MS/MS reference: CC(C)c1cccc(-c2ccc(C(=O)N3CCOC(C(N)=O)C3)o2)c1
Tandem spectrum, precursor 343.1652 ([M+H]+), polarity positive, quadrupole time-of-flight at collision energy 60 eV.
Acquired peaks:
{86.0610, 0.02} | {115.0548, 0.03} | {141.0707, 0.20} | {142.0782, 0.19} | {157.1019, 1.00}
{213.0918, 0.06}
CCS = 187.2
